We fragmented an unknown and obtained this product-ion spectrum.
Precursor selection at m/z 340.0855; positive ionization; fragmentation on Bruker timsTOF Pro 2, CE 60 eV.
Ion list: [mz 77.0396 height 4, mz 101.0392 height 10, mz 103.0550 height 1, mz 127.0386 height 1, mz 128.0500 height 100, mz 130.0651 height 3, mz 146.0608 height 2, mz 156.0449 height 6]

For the [M+H]+ case the neutral comes to 340.0855 - 1.0073 = 339.0782 Da.
92 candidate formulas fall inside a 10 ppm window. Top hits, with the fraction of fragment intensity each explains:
C13H11F2N5O4 +0.9 ppm, 100%
C15H17NO6S +1.7 ppm, 100%
C18H14ClN3O2 +2.3 ppm, 100%
Explained-intensity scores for C18H14ClN3O2 and C13H11F2N5O4 are indistinguishable; the molecular formula is C18H14ClN3O2 (+2.3 ppm, RDBE 13).
Consistent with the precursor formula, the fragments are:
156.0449 C10H6NO+, loss of C8H9ClN2O
128.0500 C9H6N+, loss of C9H9ClN2O2
77.0396 C6H5+, loss of C12H10ClN3O2; phenyl
Compound: N-(4-chloro-3-acetamidophenyl)isoquinoline-4-carboxamide. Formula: C18H14ClN3O2. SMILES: CC(=O)Nc1cc(NC(=O)c2cncc3ccccc23)ccc1Cl.
